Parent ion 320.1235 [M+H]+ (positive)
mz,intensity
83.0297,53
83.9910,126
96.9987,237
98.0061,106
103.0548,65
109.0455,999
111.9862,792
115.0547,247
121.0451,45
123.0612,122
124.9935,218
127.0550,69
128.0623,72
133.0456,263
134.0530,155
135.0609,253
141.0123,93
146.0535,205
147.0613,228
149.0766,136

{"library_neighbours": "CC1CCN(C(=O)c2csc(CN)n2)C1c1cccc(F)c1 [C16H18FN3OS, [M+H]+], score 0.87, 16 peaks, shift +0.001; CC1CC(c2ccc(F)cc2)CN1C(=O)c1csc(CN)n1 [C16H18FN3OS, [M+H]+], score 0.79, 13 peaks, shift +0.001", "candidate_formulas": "C11H21F3NO4P (+0.6 ppm), C16H18FN3OS (+2.4 ppm), C14H20F2NO3P (+4.2 ppm); 48 CHNOPSFCl formulas within 10 ppm", "formula": "C16H18FN3OS", "diagnostic_ions": "109.0455 = fluorobenzyl", "rdbe": "9", "smiles": "c1(C(=O)N2CC(C)CC2c2cccc(F)c2)csc(CN)n1", "instrument": "Bruker timsTOF Pro 2", "collision_energy": "60 eV", "ccs": "171.8"}
